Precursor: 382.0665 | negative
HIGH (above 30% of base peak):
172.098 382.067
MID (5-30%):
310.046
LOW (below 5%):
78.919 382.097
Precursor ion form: [M-H]-
Determine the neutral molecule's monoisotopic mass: 383.0732
Chemical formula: C17H22BrNO4
Q: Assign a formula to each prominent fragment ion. 310.046 C14H17BrNO2-; 172.098 C8H14NO3-; 78.919 Br-
Determine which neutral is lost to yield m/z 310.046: C3H4O2
SMILES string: O=C(O)CCN(C(=O)CCc1ccccc1Br)C1CCOCC1
Instrument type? Bruker timsTOF Pro 2
Collision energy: 20 eV
CCS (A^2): 185.9
